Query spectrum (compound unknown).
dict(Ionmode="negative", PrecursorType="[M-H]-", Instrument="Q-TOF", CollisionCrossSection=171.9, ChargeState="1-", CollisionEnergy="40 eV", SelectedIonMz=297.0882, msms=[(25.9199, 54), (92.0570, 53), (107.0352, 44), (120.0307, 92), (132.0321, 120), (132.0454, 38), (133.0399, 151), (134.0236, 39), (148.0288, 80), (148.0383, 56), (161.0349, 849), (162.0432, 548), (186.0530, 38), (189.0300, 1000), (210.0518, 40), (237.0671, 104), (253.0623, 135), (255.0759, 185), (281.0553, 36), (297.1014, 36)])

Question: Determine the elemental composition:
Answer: C16H14N2O4
Question: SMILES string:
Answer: COc1ccccc1C(=O)Nc1ccc2c(c1)OCC(=O)N2
